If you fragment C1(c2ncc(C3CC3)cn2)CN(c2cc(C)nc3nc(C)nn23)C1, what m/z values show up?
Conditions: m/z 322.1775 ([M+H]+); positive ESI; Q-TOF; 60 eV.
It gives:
STRONG, > 30 % at m/z 176.094 [C8H10N5+].
MEDIUM, 5–30 % at m/z 82.041, 106.041, 108.056, 120.056, 123.067, 135.067 [C6H7N4+], 147.067 [C7H7N4+].
Collision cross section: 183.5
